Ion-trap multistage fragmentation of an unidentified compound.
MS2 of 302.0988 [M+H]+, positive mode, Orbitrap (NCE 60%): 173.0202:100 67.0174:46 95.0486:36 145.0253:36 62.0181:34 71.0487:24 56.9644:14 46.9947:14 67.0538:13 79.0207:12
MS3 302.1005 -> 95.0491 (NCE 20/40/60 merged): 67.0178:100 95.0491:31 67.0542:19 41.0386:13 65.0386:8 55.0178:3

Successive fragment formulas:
C14H15F3NO3+ -(C8H8F3NO2)-> C6H7O+
formula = C14H14F3NO3
smiles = N(C(=O)c1cccc(C(F)(F)F)c1)C1(CC(=O)O)CCC1
